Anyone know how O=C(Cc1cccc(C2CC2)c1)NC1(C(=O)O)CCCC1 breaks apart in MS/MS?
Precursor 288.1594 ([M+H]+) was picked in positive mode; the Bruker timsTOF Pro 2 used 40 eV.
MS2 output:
strong (>30%): 84.081 131.087
medium (5-30%): 91.055 115.056 116.063 130.087
weak (<5%): 67.055 129.071
CCS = 166.0
